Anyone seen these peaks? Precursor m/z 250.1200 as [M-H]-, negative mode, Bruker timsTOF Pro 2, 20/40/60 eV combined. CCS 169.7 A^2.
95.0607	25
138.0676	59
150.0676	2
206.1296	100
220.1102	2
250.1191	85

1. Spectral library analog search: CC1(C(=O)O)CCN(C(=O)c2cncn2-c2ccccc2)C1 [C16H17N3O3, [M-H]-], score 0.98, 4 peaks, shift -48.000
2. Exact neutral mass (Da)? 251.1270
3. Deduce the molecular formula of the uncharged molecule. C12H17N3O3
4. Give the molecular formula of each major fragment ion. 206.1296 C11H16N3O-, 138.0676 C6H8N3O-, 95.0607 C5H7N2-
5. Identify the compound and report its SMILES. Cc1c(C(=O)N2CCC(C)(C(=O)O)C2)cnn1C
